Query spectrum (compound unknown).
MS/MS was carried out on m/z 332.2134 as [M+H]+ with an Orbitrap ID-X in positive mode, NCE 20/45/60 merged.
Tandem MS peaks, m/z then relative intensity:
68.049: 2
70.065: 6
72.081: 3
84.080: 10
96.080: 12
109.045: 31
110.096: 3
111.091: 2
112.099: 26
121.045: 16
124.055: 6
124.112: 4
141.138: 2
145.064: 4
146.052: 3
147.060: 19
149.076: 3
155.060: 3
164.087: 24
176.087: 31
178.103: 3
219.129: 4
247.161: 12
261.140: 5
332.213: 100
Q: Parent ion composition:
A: C19H27FN3O+
Q: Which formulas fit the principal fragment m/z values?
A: 247.161 C15H20FN2+; 176.087 C11H11FN+; 164.087 C10H11FN+; 147.060 C10H8F+; 121.045 C8H6F+; 112.099 C6H12N2+; 109.045 C7H6F+; 96.080 C6H10N+
Q: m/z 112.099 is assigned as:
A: C6H12N2+
Q: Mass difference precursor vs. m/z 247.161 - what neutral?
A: C4H7NO
Q: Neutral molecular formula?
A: C19H26FN3O
Q: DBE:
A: 8
Q: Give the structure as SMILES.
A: C1CCCN1C1CCN(C(C(=O)NC2CC2)c2ccc(F)cc2)C1
